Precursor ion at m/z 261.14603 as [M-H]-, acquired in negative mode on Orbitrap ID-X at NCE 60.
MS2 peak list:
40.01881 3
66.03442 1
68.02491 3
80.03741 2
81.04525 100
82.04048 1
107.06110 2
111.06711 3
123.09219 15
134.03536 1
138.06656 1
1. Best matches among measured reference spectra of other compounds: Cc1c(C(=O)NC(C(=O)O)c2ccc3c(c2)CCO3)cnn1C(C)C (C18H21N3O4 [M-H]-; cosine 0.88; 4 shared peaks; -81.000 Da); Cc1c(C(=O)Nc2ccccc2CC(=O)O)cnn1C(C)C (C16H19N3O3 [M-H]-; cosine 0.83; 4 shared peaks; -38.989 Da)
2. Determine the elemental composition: C12H18N6O
3. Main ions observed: 123.09219 C7H11N2-; 81.04525 C4H5N2-
4. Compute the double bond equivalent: 7
5. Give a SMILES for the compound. c1nn(C(C)C)c(C)c1C(=O)N(C)Cc1ncn[nH]1
